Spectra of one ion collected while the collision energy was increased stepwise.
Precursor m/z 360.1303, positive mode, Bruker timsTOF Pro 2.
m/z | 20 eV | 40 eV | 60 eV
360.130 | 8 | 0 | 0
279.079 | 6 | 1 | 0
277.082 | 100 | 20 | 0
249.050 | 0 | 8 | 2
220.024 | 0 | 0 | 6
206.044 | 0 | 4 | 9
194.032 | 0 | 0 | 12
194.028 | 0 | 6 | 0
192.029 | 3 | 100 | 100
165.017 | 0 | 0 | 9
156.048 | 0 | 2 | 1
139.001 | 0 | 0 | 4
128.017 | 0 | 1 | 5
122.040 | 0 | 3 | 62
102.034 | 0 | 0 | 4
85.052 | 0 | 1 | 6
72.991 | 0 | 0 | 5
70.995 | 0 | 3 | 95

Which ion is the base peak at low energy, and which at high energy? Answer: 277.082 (C14H14FN2OS+) and 192.029 (C10H7FNS+), respectively.
By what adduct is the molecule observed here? [M+H]+
Top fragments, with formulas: 277.082 C14H14FN2OS+, 192.029 C10H7FNS+
Formula: C17H18FN5OS
Annotation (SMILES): Cn1ncnc1C1COCCN1Cc1csc(-c2ccccc2F)n1
